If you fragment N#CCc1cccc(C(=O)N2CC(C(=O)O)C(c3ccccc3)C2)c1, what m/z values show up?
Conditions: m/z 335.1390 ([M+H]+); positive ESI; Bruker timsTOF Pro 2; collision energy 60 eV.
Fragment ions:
m/z: 89.0392 int: 39 ion: C7H5+; m/z: 116.0502 int: 100 ion: C8H6N+
Ion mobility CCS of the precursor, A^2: 181.9
